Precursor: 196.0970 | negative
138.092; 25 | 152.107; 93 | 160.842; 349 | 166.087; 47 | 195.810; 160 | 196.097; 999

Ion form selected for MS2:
[M-H]-
Which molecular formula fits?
C10H15NO3
Give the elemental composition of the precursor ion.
C10H14NO3-
Assign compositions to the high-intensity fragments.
166.087 C9H12NO2-, 152.107 C9H14NO-
Annotation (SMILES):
O=C(O)C1CC(=O)N(C2CCCC2)C1
Instrument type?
Orbitrap ID-X, MSn scans merged into one pseudo-MS2
Collision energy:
stepped or merged NCE 20/30/40/60
